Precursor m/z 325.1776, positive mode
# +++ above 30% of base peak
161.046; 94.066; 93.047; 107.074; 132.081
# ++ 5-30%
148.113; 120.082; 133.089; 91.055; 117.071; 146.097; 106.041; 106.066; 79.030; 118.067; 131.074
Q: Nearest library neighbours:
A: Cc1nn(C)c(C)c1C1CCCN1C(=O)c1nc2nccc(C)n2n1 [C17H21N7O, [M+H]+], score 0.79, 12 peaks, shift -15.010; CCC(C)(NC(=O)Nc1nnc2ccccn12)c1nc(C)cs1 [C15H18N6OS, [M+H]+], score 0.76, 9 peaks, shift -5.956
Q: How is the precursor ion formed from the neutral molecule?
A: [M+H]+
Q: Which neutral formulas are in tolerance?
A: C15H29ClO5 (-0.1 ppm), C14H29O6P (+0.5 ppm), C17H20N6O (+1.4 ppm), C14H21FN6O2 (-2.1 ppm), C21H24O3 (-6.9 ppm); 35 CHNOPSFCl formulas within 10 ppm
Q: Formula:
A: C17H20N6O
Q: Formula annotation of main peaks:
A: 161.046 C7H5N4O+, 148.113 C10H14N+, 132.081 C9H10N+, 107.074 C7H9N+, 94.066 C6H8N+
Q: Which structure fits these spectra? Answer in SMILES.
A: Cc1ccnc2nc(C(=O)N3CCCCC3c3cccn3C)nn12
Q: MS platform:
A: Bruker timsTOF Pro 2
Q: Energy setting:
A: 60 eV
Q: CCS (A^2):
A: 251.0
